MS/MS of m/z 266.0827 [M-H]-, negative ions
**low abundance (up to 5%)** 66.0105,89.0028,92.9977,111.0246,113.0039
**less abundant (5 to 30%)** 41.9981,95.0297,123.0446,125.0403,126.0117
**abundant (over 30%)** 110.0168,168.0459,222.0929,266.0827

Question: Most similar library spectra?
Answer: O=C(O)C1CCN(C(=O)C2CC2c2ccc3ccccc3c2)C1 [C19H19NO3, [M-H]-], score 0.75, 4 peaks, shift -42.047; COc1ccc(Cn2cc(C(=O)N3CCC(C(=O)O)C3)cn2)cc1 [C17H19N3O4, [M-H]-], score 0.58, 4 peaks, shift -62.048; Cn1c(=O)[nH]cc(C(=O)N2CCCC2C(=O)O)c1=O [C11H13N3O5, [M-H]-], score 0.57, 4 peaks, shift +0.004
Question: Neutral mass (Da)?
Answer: 267.0907
Question: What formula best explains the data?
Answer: C13H14FNO4
Question: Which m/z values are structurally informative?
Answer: 41.9981 = cyanate
Question: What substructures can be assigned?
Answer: carboxylic acid; amide; methoxy; benzene ring; pyrrolidine; aryl fluoride
Question: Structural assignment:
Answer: C(=O)(c1ccc(F)c(OC)c1)N1CCC(C(=O)O)C1
Question: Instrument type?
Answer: Orbitrap ID-X
Question: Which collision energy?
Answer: merged NCE 20/30/60
